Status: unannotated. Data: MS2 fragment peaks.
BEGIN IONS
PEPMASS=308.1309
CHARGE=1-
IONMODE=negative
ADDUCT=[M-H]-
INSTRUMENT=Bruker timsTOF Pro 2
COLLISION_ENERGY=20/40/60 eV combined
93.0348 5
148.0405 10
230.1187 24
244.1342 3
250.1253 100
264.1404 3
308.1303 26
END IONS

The [M-H]- assignment implies a neutral mass of 308.1309 + 1.0073 = 309.1382 Da.
Elemental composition C16H20FNO4 (+1.7 ppm, RDBE 7), picked from 31 formulas within 10 ppm.
What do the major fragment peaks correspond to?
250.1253 C14H17FNO2-, loss of C2H2O2
244.1342 C15H18NO2-, loss of CHFO2
230.1187 C14H16NO2-, loss of C2H3FO2
148.0405 C8H6NO2-, loss of C8H13FO2
93.0348 C6H5O-, loss of C10H14FNO3
Structural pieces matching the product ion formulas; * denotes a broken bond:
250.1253 *Oc1cccc(C(=O)NCC2CCCC(F)C2)c1
244.1342 *COc1cccc(C(=O)NCC2CCCC(*)C2)c1
230.1187 *Oc1cccc(C(=O)NCC2CCCC(*)C2)c1
93.0348 *Oc1cccc(*)c1
Result: 2-(3-{[(3-fluorocyclohexyl)methyl]carbamoyl}phenoxy)acetic acid | C16H20FNO4 | O=C(O)COc1cccc(C(=O)NCC2CCCC(F)C2)c1
